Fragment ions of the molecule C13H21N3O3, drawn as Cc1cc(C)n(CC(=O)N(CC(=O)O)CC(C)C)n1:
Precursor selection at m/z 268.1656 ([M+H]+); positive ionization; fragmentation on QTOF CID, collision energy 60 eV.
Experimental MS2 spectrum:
strong (>30%): 68.0500 109.0766
medium (5-30%): 77.0393 79.0547 80.0501 82.0656
weak (<5%): 65.0388 67.0419 81.0705 92.0499
CCS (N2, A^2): 161.9
